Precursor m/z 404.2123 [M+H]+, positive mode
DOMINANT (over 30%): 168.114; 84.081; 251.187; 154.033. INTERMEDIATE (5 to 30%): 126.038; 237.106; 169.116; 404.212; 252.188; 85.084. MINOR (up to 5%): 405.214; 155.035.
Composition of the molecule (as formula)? C20H29N5O2S
Q: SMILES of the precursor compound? CCc1nc(CC(=O)N2CCCC(n3ncc(N(C)C(C)C)cc3=O)C2)cs1
MS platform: Bruker timsTOF Pro 2
Energy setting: 40 eV
Collision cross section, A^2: 199.1
